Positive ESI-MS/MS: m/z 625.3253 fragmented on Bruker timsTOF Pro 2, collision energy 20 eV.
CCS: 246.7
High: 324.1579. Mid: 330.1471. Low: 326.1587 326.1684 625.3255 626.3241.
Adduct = [2M+Na]+
Formula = C18H23NO3
Fragments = 324.1579 C18H23NNaO3+
